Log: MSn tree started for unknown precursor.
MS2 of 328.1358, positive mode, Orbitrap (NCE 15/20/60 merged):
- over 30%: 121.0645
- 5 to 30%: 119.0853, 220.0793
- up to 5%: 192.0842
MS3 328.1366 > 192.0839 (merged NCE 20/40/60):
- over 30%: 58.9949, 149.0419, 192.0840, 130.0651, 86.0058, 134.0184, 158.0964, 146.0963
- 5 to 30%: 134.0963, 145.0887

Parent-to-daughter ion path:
C19H22NO2S+ -(C8H8O2)-> C11H14NS+
1. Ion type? [M+H]+
2. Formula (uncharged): C19H21NO2S
3. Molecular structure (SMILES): CCc1ccc(C2SCC(=O)N2Cc2ccc(OC)cc2)cc1
